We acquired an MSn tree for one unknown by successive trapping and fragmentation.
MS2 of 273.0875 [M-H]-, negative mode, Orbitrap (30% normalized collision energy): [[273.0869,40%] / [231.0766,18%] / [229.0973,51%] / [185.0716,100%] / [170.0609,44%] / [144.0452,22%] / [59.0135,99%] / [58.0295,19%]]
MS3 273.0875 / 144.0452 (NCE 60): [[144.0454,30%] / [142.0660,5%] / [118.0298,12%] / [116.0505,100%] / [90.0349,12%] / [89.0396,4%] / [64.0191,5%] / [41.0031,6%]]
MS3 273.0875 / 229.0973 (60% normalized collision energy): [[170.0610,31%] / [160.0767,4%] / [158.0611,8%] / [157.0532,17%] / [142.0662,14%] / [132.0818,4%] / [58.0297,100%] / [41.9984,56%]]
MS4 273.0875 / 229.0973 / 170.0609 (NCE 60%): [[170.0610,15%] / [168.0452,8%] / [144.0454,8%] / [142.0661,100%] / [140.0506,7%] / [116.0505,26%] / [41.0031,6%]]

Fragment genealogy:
C14H13N2O4-, minus C5H7NO3 gives C9H6NO-
C14H13N2O4-, minus CO2 gives C13H13N2O2-, minus C2H5NO gives C11H8NO-
{"formula": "C14H14N2O4", "smiles": "c12ccccc(=O)c1c(CC(NC(C)=O)C(=O)O)c[nH]2"}
